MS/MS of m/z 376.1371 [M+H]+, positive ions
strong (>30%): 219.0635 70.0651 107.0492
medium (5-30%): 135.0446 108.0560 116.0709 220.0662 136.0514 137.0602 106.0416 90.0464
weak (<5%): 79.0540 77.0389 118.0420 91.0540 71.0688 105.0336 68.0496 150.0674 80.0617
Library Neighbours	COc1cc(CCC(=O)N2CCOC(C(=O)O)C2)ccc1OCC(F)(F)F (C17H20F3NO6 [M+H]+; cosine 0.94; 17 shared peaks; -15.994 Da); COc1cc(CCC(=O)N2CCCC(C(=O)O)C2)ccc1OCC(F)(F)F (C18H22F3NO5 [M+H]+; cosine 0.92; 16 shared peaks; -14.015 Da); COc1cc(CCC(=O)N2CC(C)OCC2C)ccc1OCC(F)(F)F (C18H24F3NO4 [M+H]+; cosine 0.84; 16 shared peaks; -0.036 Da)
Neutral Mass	375.1294
Candidate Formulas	C17H20F3NO5 (+1.2 ppm), C15H25N3O4S2 (+3.1 ppm), C15H19F6NO3 (+7.8 ppm), C14H28F2NO2PS2 (+8.3 ppm); 97 CHNOPSFCl formulas within 10 ppm
Formula	C17H20F3NO5
Fragments	219.0635 C10H10F3O2+; 107.0492 C7H7O+; 70.0651 C4H8N+
Diagnostic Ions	107.0492 = hydroxybenzyl; 91.0540 = benzyl/tropylium; 77.0389 = phenyl; 70.0651 = pyrrolinium (proline/pyrrolidine immonium)
Smiles	COc1cc(CCC(=O)N2CCCC2C(=O)O)ccc1OCC(F)(F)F
Instrument	Bruker timsTOF Pro 2
Collision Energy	60 eV
Ccs	177.5
